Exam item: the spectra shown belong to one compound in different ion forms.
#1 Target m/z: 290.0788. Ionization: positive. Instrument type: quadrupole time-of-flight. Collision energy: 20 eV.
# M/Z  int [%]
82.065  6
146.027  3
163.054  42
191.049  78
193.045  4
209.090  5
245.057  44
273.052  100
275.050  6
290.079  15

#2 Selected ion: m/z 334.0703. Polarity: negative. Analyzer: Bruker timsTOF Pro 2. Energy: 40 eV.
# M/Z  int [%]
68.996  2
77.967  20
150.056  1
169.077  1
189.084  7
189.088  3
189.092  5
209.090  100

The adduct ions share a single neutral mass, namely 289.0715 from 290.0788 as [M+H]+; 289.0721 from 334.0703 as [M+HCOO]-.
formula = C8H14F3N3O3S
fragments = from the [M+H]+ precursor, 273.052 C8H12F3N2O3S+; 245.057 C7H12F3N2O2S+; 191.049 C6H11N2O3S+; 163.054 C5H11N2O2S+; 82.065 C5H8N+
smiles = NS(=O)(=O)N1CCC(C(=O)NCC(F)(F)F)CC1
